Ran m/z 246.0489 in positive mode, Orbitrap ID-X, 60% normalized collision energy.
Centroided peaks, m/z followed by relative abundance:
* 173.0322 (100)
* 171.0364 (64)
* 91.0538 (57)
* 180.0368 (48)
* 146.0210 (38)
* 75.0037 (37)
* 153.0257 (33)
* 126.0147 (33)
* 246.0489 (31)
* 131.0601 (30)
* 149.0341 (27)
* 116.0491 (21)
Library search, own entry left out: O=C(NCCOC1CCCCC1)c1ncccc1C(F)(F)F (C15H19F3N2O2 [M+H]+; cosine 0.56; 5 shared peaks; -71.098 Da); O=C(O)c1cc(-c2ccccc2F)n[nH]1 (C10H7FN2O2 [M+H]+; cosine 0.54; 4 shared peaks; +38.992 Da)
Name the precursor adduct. [M+H]+
What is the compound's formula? C9H6F3N3O2
Candidate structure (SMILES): Cc1cc(C(F)(F)F)n2nc(C(=O)O)cc2n1
